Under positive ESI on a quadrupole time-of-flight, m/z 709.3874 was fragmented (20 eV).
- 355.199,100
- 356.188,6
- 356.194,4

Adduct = [2M+H]+
Neutral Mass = 354.1917
Formula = C17H22N8O
Fragments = 355.199 C17H23N8O+
